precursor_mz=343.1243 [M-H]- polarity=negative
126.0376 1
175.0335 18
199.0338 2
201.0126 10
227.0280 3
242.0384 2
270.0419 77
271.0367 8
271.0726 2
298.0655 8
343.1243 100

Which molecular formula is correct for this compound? C17H20N4O2S
Q: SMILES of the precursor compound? N1(C(=O)Nc2cc(-c3ccccc3)ns2)CCCC1C(=O)N(C)C
Which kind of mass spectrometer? Bruker timsTOF Pro 2
CE: 20/40/60 eV combined
Collision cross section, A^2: 188.5
